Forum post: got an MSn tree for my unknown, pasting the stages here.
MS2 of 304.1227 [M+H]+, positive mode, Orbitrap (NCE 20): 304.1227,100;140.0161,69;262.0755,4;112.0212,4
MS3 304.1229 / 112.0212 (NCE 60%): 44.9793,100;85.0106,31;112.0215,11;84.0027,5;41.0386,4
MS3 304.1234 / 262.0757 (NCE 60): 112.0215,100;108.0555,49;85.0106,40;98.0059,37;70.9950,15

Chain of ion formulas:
C14H18N5OS+, minus C9H12N4O gives C5H6NS+
C14H18N5OS+, minus C3H6 gives C11H12N5OS+
Formula: C14H17N5OS
Smiles: c1nc(CCc2nc(-c3cn(C)nc3C(C)C)no2)cs1
